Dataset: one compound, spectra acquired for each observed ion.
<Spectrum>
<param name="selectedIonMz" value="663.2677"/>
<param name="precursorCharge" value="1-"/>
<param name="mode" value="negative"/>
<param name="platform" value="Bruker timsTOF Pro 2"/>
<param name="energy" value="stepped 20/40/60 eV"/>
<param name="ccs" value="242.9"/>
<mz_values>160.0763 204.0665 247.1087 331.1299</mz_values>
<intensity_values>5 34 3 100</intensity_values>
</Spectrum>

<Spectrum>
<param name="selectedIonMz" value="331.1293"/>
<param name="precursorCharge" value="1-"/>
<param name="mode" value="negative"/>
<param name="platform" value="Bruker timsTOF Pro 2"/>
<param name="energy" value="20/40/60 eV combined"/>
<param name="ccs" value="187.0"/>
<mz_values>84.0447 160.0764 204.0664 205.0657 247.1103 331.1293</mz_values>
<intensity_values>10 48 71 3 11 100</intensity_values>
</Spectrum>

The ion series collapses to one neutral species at 332.1375 from 663.2677 as [2M-H]-; 332.1366 from 331.1293 as [M-H]-.
Formula: C17H20N2O5
Fragments: from the [2M-H]- precursor, 331.1299 C17H19N2O5-; 247.1087 C13H15N2O3-; 204.0665 C11H10NO3-; 160.0763 C10H10NO-
Name: 2-{4-[3-(2-oxopyrrolidin-1-yl)benzoyl]morpholin-2-yl}acetic acid
Smiles: O=C(O)CC1CN(C(=O)c2cccc(N3CCCC3=O)c2)CCO1
